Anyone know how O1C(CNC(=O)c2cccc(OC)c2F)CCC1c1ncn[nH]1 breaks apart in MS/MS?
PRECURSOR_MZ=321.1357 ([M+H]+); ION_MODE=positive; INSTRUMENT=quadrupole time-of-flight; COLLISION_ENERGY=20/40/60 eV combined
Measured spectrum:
77.040 = 7, 95.030 = 14, 97.046 = 2, 98.036 = 8, 108.057 = 6, 110.017 = 14, 122.072 = 4, 125.040 = 16, 134.072 = 19, 152.082 = 28, 153.036 = 97, 170.062 = 3, 303.126 = 15, 321.136 = 100.
CCS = 175.2
